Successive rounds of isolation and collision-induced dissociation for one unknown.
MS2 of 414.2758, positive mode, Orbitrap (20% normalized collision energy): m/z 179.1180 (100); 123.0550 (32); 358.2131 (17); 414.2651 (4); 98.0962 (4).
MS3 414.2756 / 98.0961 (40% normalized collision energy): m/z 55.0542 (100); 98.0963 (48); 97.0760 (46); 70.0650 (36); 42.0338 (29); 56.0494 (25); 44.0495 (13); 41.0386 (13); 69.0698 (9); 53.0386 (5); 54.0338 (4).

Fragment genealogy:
C24H36N3O3+, minus C18H24N2O3 gives C6H12N+
Adduct	[M+H]+
Formula	C24H35N3O3
Smiles	CCOc1ccc(C2(CNC(=O)c3c(C)nn(C(C)(C)C)c3C)CCOCC2)cc1
